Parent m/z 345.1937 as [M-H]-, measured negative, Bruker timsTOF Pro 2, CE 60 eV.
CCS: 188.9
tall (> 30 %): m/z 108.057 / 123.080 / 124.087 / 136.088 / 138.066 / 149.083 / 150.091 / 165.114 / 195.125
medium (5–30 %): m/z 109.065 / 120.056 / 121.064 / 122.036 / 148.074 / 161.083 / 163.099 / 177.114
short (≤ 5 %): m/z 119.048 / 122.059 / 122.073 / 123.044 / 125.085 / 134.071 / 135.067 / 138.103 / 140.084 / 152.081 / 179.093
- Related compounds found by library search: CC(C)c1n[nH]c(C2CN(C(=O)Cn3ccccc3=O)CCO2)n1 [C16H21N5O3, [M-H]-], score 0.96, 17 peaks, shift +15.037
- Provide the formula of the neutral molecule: C18H26N4O3
- Assign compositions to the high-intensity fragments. 165.114 C8H13N4-; 150.091 C9H12NO-; 149.083 C7H9N4-; 136.088 C7H10N3-; 123.080 C8H11O-
- Name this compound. 2-(2,5-dimethylfuran-3-yl)-1-{2-[3-(propan-2-yl)-1H-1,2,4-triazol-5-yl]morpholin-4-yl}propan-1-one
- Structure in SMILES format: Cc1cc(C(C)C(=O)N2CCOC(c3nc(C(C)C)n[nH]3)C2)c(C)o1
